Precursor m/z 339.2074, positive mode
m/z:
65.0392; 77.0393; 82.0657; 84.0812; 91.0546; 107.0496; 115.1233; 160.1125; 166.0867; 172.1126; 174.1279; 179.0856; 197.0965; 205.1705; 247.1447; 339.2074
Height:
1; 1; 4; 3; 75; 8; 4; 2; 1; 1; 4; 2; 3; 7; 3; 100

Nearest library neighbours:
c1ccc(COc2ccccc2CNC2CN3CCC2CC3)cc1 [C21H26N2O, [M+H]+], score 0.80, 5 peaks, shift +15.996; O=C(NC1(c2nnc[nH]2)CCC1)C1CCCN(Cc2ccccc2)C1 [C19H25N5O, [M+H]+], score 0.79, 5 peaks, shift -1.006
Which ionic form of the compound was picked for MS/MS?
[M+H]+
Best-fit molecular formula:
C21H26N2O2
Substructure-indicative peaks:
91.0546 = benzyl/tropylium
Elucidated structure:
CN(CC1CCN(Cc2ccccc2)C1)C(=O)Cc1cccc(O)c1
Instrument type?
Bruker timsTOF Pro 2
Which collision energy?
20/40/60 eV combined
Collision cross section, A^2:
180.9
